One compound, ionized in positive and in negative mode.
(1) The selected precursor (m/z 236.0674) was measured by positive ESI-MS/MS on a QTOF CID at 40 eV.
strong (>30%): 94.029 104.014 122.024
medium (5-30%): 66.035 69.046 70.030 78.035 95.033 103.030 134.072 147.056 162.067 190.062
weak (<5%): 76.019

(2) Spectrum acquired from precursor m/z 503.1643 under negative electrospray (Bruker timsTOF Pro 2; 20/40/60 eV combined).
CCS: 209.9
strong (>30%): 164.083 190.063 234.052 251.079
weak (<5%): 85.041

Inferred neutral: 252.0867 from 236.0674 as [M+H-NH3]+, 252.0858 from 503.1643 as [2M-H]-
MolecularFormula: C10H12N4O4
Peak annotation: from the [2M-H]- precursor, 251.079 C10H11N4O4-; 234.052 C10H8N3O4-; 190.063 C9H8N3O2-; 164.083 C8H10N3O-
Resolved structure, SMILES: NC(=O)NCCNC(=O)c1cccc(C(=O)O)n1
